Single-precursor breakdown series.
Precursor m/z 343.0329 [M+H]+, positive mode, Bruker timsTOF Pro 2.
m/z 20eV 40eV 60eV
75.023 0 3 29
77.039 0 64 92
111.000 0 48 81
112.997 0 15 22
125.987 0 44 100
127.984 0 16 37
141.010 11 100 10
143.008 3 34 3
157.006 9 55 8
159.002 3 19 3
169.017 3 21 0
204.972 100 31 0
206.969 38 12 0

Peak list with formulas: 204.972 C7H6ClO3S+, 111.000 C6H4Cl+, 77.039 C6H5+, 75.023 C6H3+. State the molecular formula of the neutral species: C11H13ClF2N2O4S. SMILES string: COc1ccc(S(=O)(=O)NCC(=O)NCC(F)F)cc1Cl.
